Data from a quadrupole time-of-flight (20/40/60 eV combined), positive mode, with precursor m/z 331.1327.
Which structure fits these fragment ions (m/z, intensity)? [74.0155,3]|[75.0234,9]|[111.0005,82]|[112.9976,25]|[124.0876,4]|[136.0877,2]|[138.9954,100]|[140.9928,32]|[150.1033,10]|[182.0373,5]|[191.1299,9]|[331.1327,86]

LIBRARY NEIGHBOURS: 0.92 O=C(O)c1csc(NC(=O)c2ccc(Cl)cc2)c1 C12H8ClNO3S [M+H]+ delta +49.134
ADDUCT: [M+H]+
NEUTRAL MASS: 330.1247
FORMULA: C17H19ClN4O
FRAGMENTS: 191.1299 C10H15N4+, 150.1033 C8H12N3+, 138.9954 C7H4ClO+, 111.0005 C6H4Cl+, 75.0234 C6H3+
SMILES: Cc1cnc(N2CCN(C(=O)c3cccc(Cl)c3)CC2)nc1C
